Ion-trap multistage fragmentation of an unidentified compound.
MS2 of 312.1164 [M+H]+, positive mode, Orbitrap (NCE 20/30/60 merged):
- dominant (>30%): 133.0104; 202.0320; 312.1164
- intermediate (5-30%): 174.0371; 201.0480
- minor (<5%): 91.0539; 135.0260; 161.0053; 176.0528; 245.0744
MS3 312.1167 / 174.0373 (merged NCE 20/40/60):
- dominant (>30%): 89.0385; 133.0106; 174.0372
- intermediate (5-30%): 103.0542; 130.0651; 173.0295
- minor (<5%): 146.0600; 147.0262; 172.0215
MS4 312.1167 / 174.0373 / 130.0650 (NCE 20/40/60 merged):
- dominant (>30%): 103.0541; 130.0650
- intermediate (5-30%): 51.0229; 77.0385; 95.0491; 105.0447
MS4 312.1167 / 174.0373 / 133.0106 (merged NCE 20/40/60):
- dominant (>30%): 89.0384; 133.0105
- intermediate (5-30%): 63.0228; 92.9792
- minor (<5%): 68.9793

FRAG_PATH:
C17H18N3OS+, minus C7H10N2O gives C10H8NS+, minus CS gives C9H8N+
C17H18N3OS+, minus C7H10N2O gives C10H8NS+, minus C2H3N gives C8H5S+
FORMULA	C17H17N3OS
SMILES	Cc1nc(-c2ccccc2)c(C(=O)NCCn2cccc2)s1
